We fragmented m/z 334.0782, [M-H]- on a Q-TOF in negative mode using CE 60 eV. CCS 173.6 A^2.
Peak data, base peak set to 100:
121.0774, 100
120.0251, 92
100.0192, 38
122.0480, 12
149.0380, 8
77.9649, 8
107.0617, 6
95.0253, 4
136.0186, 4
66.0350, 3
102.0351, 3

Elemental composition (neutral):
C14H14FN5O2S
2D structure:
Cn1nc(C2CC2)cc1S(=O)(=O)Nc1n[nH]c2cccc(F)c12
